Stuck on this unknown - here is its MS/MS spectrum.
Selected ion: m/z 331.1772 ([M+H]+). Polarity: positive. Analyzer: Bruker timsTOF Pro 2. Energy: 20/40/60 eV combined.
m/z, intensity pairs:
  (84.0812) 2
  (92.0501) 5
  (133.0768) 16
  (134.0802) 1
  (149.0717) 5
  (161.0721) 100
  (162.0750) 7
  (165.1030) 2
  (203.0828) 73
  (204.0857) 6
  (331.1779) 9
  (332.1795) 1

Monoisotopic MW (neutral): 330.1692. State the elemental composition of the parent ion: C17H23N4O3+. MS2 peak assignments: 203.0828 C11H11N2O2+, 161.0721 C9H9N2O+, 149.0717 C8H9N2O+, 133.0768 C8H9N2+, 92.0501 C6H6N+. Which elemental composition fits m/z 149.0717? C8H9N2O+. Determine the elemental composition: C17H22N4O3. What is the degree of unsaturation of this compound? 9. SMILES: Cn1c(=O)n(CCC(=O)NC2CCCCNC2=O)c2ccccc21. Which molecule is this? 3-(3-methyl-2-oxo-2,3-dihydro-1H-1,3-benzodiazol-1-yl)-N-(2-oxoazepan-3-yl)propanamide.
